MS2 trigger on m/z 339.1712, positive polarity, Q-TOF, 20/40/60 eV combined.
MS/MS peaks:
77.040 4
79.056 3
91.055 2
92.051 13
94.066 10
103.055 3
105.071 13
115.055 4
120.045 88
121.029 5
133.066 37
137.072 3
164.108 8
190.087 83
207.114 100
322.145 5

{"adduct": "[M+H]+", "formula": "C20H22N2O3", "smiles": "CC(C)C(=O)Nc1ccc(C(=O)NC2c3ccccc3CC2O)cc1"}
